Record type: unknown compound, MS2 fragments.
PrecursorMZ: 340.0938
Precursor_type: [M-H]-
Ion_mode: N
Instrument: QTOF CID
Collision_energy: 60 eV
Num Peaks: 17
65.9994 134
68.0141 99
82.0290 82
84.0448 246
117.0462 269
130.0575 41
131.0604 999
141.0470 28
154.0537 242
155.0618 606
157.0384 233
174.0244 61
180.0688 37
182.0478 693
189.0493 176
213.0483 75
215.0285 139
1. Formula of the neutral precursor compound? C15H17F2N3O2S
2. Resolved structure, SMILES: Cc1ccc(-c2ncccc2NC(=O)N(CCO)CC(F)F)s1
